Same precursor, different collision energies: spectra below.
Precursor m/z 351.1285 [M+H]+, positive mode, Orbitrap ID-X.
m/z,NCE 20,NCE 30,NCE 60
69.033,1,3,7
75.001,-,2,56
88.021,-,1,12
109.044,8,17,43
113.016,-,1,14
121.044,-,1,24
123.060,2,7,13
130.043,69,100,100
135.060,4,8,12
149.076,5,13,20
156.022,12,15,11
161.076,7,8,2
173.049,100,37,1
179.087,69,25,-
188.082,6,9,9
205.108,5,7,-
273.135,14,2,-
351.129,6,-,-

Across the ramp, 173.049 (C5H9N4OS+) is the base peak at the low end and 130.043 (C4H8N3S+) at the high end.
formula	C16H19FN4O2S
smiles	CCc1nnc(NC(=O)NC2(c3ccc(F)cc3)CCOCC2)s1
